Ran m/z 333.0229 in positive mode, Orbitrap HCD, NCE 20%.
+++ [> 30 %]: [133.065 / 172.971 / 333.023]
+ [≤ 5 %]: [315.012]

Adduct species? [M+H]+. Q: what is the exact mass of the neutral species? 332.0160. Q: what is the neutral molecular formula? C15H13BrN2O2. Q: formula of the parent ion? C15H14BrN2O2+. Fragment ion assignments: 172.971 C5H6BrN2+, 133.065 C9H9O+. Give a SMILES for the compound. O=C(Cc1ccc2c(c1)CCO2)Nc1ccc(Br)cn1.
